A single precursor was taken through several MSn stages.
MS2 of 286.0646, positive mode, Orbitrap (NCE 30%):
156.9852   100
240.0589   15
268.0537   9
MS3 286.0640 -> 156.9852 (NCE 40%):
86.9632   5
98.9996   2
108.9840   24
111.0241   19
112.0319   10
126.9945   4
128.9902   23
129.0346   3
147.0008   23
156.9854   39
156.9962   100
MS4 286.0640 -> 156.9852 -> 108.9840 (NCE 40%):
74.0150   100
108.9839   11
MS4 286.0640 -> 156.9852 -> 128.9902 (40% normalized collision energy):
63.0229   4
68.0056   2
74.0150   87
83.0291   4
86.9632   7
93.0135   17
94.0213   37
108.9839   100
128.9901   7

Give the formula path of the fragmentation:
C13H14ClFNO3+ -(C6H11NO2)-> C7H3ClFO+ -(CHFO)-> C6H2Cl+
C13H14ClFNO3+ -(C6H11NO2)-> C7H3ClFO+ -(CO)-> C6H3ClF+
adduct	[M+H]+
formula	C13H13ClFNO3
smiles	O=C(O)C1CCCN(C(=O)c2cc(Cl)ccc2F)C1
